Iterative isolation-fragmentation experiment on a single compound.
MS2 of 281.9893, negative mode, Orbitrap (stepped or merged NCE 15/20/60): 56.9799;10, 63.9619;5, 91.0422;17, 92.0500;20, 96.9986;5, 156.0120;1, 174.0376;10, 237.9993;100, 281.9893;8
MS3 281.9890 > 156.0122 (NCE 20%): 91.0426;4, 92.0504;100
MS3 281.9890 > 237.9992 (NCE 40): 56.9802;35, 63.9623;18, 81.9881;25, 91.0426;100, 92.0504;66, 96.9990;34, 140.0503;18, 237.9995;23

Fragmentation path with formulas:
C11H8NO4S2- -(C5H2O2S)-> C6H6NO2S-
C11H8NO4S2- -(CO2)-> C10H8NO2S2-
{"adduct": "[M-H]-", "formula": "C11H9NO4S2", "smiles": "O=C(O)c1cc(S(=O)(=O)Nc2ccccc2)cs1"}
